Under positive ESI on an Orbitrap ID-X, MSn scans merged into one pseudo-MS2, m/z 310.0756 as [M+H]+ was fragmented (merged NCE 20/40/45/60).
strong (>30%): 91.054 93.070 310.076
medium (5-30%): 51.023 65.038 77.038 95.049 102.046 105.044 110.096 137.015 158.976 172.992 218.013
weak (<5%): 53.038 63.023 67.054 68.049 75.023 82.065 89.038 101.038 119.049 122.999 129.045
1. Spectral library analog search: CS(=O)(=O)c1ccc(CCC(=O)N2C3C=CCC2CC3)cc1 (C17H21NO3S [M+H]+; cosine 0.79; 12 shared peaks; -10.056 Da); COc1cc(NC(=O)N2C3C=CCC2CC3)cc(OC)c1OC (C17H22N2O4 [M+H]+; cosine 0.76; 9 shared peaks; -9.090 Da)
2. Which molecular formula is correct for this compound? C16H17Cl2NO
3. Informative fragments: 91.054 = benzyl/tropylium; 77.038 = phenyl
4. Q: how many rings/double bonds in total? 8
5. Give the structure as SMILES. O=C(CCc1ccc(Cl)cc1Cl)N1C2C=CCC1CC2
